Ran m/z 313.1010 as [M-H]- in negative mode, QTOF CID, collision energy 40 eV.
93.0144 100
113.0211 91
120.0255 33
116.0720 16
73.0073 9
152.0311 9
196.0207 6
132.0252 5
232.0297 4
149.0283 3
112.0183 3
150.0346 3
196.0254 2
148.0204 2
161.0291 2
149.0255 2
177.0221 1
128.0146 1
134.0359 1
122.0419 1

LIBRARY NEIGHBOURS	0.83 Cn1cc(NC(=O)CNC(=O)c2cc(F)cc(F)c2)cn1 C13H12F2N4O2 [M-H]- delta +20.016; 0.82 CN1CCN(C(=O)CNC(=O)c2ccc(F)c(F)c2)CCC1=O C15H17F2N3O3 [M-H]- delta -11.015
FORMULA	C14H16F2N2O4
GROUPS	carboxylic acid; amide; benzene ring; aryl fluoride
SMILES	CC(C)N(CC(=O)O)C(=O)CNC(=O)c1ccc(F)cc1F
